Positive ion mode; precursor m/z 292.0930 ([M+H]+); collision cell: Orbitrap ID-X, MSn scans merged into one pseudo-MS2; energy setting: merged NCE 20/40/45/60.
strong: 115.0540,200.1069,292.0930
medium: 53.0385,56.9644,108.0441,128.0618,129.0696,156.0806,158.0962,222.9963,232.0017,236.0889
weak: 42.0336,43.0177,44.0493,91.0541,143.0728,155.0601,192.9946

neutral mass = 291.0855
formula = C13H13N3O5
precursor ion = C13H14N3O5+
diagnostic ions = 91.0541 = benzyl/tropylium
groups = amide, nitro, benzene ring, piperidine
smiles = CC(=O)N1CC2CC(C1)c1cc([N+](=O)[O-])c([N+](=O)[O-])cc12
